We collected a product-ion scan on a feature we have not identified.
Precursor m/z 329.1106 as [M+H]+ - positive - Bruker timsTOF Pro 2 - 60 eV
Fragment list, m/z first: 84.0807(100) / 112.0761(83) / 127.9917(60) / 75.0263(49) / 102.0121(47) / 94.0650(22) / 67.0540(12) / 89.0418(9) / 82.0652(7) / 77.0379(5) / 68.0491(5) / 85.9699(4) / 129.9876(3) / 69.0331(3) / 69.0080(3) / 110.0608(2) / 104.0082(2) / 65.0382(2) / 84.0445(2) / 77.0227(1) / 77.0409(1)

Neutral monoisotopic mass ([M+H]+): 329.1106 - 1.0073 = 328.1033 Da
formula_candidates=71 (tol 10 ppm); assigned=C13H20N4O2S2; error=+1.7 ppm; rdbe=6
Major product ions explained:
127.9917 C3H2N3OS+, loss of C10H19NOS
112.0761 C6H10NO+, loss of C7H11N3OS2
102.0121 C2H4N3S+, loss of C11H17NO2S
94.0650 C6H8N+, loss of C7H13N3O2S2
84.0807 C5H10N+, loss of C8H11N3O2S2; tetrahydropyridinium (piperidine type)
75.0263 C3H7S+, loss of C10H14N4O2S
67.0540 C5H7+, loss of C8H14N4O2S2
Here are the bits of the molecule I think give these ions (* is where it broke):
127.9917 *C(=O)Nc1nncs1
102.0121 *Nc1nncs1
84.0807 *C1CCN(*)CC1
75.0263 *C(C)SC
Taken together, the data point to 1-[3-(methylsulfanyl)butanoyl]-N-(1,3,4-thiadiazol-2-yl)piperidine-4-carboxamide (C13H20N4O2S2; CSC(C)CC(=O)N1CCC(C(=O)Nc2nncs2)CC1).
